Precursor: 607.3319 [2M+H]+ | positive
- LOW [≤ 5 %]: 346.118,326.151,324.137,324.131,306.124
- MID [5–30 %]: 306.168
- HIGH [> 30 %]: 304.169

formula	C13H25N3O3S
precursor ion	C26H51N6O6S2+
instrument	Bruker timsTOF Pro 2
collision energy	20 eV
ccs	241.4
